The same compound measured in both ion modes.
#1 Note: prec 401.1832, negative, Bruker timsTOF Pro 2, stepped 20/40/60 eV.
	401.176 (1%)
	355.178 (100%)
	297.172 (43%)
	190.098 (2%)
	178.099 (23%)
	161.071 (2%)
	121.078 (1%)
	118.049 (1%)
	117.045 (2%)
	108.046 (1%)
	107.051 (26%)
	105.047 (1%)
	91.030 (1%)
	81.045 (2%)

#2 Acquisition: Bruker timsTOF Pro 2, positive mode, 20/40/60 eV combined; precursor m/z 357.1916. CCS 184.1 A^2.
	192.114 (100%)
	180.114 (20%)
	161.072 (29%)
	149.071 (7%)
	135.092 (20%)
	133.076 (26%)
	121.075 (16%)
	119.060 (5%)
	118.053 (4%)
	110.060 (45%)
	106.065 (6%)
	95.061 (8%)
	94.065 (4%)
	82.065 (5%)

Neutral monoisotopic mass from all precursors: 356.1850 from 401.1832 as [M+HCOO]-, 356.1843 from 357.1916 as [M+H]+.
- Top-ranked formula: C19H24N4O3
- What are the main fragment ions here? from the [M+HCOO]- precursor, 355.178 C19H23N4O3-; 297.172 C17H21N4O-; 178.099 C9H12N3O-; 107.051 C7H7O-
- Inferred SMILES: Cc1ccc(OCC(=O)NCC2CC(=O)N(C)C2c2cnn(C)c2)cc1
